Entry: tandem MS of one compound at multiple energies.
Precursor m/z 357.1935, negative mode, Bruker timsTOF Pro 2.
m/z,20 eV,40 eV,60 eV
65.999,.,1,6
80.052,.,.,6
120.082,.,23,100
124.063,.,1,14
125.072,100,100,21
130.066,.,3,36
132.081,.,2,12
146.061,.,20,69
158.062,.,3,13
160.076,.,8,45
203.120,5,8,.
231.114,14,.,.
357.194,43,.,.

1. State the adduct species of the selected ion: [M-H]-
2. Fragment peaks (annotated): 231.114 C13H15N2O2-; 125.072 C6H9N2O-
3. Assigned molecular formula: C19H26N4O3
4. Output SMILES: Cc1cccc(NC(=O)CN(C)CC(=O)Nc2cc(C(C)C)no2)c1C
